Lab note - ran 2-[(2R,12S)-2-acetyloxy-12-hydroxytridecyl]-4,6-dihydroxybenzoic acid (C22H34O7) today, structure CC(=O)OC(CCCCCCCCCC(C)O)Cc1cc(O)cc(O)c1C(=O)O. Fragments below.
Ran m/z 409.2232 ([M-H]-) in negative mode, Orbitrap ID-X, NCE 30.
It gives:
• [349.199, 100]
• [331.189, 21]
• [305.210, 6]
